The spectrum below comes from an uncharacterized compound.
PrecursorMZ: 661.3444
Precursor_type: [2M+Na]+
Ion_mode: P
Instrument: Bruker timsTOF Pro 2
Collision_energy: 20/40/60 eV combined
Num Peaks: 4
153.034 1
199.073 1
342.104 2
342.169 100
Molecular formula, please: C18H25NO4
Predicted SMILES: CCC(CNC(=O)C1OC(C)CC1C)(C(=O)O)c1ccccc1
